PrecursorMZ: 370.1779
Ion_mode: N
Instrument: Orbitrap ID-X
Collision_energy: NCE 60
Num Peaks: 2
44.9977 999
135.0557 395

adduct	[M+HCOO]-
formula	C19H23N3O2
smiles	CCC(C(=O)NCCn1cnc(C2CC2)cc1=O)c1ccccc1
